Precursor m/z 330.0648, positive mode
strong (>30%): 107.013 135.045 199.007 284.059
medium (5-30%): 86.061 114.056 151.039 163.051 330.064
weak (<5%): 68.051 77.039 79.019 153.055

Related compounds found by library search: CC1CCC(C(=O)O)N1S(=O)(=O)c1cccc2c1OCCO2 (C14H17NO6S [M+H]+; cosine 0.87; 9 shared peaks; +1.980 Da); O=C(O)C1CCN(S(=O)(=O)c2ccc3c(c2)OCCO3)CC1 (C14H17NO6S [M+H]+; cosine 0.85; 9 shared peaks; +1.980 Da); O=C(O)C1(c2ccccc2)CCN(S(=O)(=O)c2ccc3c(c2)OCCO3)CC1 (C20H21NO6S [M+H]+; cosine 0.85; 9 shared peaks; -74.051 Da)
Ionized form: [M+H]+
Formula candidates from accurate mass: C15H4FN9 (+0.5 ppm), C10H17Cl2F4NO2 (+0.8 ppm), C13H15NO7S (+1.8 ppm), C14H8FN5O4 (+4.5 ppm), C16H12ClF4N (-5.8 ppm); 85 CHNOPSFCl formulas within 10 ppm
Neutral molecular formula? C13H15NO7S
Major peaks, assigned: 284.059 C12H14NO5S+, 199.007 C8H7O4S+, 135.045 C8H7O2+, 107.013 C6H3O2+, 86.061 C4H8NO+
Which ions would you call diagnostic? 77.039 = phenyl
Functional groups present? carboxylic acid, alcohol, sulfonamide, benzene ring, pyrrolidine
Suggested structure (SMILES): S(=O)(=O)(c1ccc2c(c1)OCCO2)N1CC(O)CC1C(=O)O
Instrument: Bruker timsTOF Pro 2
Energy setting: stepped 20/40/60 eV
Collision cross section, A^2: 167.1
